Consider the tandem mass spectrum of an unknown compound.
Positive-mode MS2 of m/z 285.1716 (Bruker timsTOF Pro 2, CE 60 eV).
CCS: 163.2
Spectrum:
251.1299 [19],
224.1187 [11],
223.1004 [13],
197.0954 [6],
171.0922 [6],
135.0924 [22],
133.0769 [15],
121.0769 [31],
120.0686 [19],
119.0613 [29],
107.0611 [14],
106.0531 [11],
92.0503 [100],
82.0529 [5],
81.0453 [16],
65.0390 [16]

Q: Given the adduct [M+H]+, what is the neutral mass? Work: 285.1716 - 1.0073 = 284.1643 Da.
Candidates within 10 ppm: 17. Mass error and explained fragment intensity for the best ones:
C13H21FN4O2 -1.9 ppm, 87%
C16H20N4O +2.2 ppm, 94%
C14H25N2O2P -3.7 ppm, 88%
C9H17FN10 +7.6 ppm, 94%
C13H24N4OS -9.7 ppm, 84%
Tie-break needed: C16H20N4O = C9H17FN10 on fragment coverage. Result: C16H20N4O (+2.2 ppm, RDBE 9).
Sub-formulas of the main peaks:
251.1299 C15H15N4+, loss of CH6O
135.0924 C8H11N2+, loss of C8H10N2O
121.0769 C7H9N2+, loss of C9H12N2O
119.0613 C7H7N2+, loss of C9H14N2O
92.0503 C6H6N+, loss of C10H15N3O
Substructure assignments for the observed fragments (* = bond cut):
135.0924 *CC1CCn2ccnc2C1
121.0769 *C1CCn2ccnc2C1
119.0613 *C1CCn2ccnc2C1
92.0503 *c1cccc(C)n1
All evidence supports C16H20N4O with the connectivity Cc1cccc(C(=O)N(C)CC2CCn3ccnc3C2)n1.
